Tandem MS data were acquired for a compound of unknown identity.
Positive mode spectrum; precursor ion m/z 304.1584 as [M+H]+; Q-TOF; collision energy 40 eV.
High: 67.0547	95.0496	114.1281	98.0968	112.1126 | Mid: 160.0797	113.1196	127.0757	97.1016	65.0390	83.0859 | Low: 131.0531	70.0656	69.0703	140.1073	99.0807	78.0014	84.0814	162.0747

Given [M+H]+, one obtains M = 304.1584 - 1.0073 = 303.1511 Da.
The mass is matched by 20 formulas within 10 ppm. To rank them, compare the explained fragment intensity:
C14H25NO4S +2.3 ppm, 94%
C12H22FN5OS -5.9 ppm, 91%
C12H19F2N5O2 +1.5 ppm, 88%
The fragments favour C14H25NO4S (+2.3 ppm; RDBE 3).
Fragment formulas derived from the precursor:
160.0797 C7H14NOS+, loss of C7H12O3
114.1281 C7H16N+, loss of C7H10O4S
113.1196 C7H15N+, loss of C7H11O4S
112.1126 C7H14N+, loss of C7H12O4S
98.0968 C6H12N+, loss of C8H14O4S
95.0496 C6H7O+, loss of C8H19NO3S
67.0547 C5H7+, loss of C9H19NO4S
Correct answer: COC(=O)C1CCCC1S(=O)(=O)N1CC(C)CC(C)C1 with formula C14H25NO4S
